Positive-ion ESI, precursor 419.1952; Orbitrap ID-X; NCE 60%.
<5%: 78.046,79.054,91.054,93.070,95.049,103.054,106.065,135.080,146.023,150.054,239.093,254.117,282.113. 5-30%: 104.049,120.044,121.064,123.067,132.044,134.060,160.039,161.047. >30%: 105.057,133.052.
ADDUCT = [M+H]+
NEUTRAL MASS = 418.1893
FORMULA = C25H26N2O4
GROUPS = amide; benzene ring
NAME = 3-{[(2,6-dimethylphenoxy)acetyl]amino}-N-(2-ethoxyphenyl)benzamide
SMILES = c1ccc(NC(=O)COc2c(C)cccc2C)cc1C(=O)Nc1ccccc1OCC
